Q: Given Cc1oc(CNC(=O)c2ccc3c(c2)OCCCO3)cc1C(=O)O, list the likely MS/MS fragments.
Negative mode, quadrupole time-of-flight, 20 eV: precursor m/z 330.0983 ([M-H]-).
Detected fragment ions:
286.109 (999), 330.097 (756), 213.043 (522), 227.058 (241), 257.069 (238), 271.085 (160), 192.066 (122), 240.064 (52)
